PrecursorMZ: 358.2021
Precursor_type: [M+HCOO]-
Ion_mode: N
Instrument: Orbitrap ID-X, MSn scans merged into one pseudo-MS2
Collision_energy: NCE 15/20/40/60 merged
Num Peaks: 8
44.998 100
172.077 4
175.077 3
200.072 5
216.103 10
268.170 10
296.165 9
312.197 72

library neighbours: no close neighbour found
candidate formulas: C10H25F2N7O2 (+0.4 ppm), C20H27NO2 (-0.9 ppm), C11H29FN5O2P (-1.3 ppm), C13H24FN7O (+4.0 ppm); 10 CHNOPSFCl formulas within 5 ppm
formula: C20H27NO2
neutral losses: CH2O2 (formic acid from the adduct) to 312.197
smiles: COc1ccc(C2CC(=O)C=C(NC3CCCCCC3)C2)cc1
